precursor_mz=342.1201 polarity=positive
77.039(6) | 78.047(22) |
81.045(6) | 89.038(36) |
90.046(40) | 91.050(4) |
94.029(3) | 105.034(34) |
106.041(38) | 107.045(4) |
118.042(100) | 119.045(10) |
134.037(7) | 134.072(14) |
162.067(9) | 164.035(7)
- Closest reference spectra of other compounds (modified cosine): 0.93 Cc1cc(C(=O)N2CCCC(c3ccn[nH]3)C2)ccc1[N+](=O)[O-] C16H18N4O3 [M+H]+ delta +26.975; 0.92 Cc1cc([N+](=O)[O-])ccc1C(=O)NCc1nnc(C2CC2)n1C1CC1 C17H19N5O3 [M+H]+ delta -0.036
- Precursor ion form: [M+H]+
- Mass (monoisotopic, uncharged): 341.1124
- Top-ranked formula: C16H15N5O4
- Major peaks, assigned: 164.035 C8H6NO3+, 162.067 C8H8N3O+, 134.072 C7H8N3+, 118.042 C6H4N3+, 106.041 C5H4N3+, 105.034 C7H5O+, 90.046 C7H6+, 89.038 C7H5+
- Determine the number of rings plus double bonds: 12
- Key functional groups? amide, nitro, benzene ring, furan
- Annotation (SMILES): Cc1cc([N+](=O)[O-])ccc1C(=O)NCCc1nnc(-c2ccco2)[nH]1
- Which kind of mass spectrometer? Bruker timsTOF Pro 2
- Energy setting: 60 eV
- CCS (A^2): 183.4
